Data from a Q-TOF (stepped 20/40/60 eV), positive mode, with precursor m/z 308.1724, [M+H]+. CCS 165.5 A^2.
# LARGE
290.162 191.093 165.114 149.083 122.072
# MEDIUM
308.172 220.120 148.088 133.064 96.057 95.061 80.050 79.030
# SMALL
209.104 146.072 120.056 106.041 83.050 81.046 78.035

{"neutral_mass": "307.1644", "precursor_ion": "C14H22N5O3+", "fragments": "191.093 C9H11N4O+, 165.114 C8H13N4+, 122.072 C6H8N3+", "formula": "C14H21N5O3", "rdbe": "7", "groups": "carboxylic acid, aniline nitrogen, urea, piperazine, pyrimidine", "name": "2-({[4-(pyrimidin-2-yl)piperazine-1-carbonyl]amino}methyl)butanoic acid", "smiles": "CCC(CNC(=O)N1CCN(c2ncccn2)CC1)C(=O)O"}
